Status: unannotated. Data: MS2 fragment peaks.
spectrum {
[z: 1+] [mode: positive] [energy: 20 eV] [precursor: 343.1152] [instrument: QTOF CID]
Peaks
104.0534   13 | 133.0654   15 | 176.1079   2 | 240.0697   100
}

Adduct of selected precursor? [M+H]+
exact_mass_neutral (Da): 342.1072
Calculated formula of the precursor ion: C15H23N2O3S2+
Identify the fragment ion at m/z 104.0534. C4H10NS+
Molecular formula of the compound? C15H22N2O3S2
Double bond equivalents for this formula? 6
Name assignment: 3,5-dimethyl-N-[2-(thiomorpholine-4-sulfonyl)ethyl]benzamide
Connectivity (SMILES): Cc1cc(C)cc(C(=O)NCCS(=O)(=O)N2CCSCC2)c1
